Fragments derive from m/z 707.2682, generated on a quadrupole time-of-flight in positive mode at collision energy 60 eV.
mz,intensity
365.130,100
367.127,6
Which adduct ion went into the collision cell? [2M+Na]+. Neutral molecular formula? C19H22N2O2S.
